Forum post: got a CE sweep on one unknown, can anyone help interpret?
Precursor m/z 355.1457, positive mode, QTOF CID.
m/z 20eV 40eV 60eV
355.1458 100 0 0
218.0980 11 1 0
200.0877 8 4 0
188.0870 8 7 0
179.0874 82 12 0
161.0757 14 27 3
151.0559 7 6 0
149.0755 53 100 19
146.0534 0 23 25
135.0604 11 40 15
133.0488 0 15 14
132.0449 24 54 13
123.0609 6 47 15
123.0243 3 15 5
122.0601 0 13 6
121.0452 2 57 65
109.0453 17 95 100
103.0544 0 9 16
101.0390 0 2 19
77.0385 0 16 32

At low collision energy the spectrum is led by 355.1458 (C20H20FN2O3+); at high energy, 109.0453 (C7H6F+) takes over.
Ion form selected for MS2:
[M+H]+
Major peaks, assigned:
179.0874 C11H12FO+; 161.0757 C11H10F+; 149.0755 C10H10F+; 146.0534 C10H7F+; 135.0604 C9H8F+; 123.0609 C8H8F+; 121.0452 C8H6F+; 109.0453 C7H6F+
Determine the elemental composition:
C20H19FN2O3
Resolved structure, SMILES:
Fc1ccc(C2(c3nc(COc4ccccc4)no3)CCOCC2)cc1
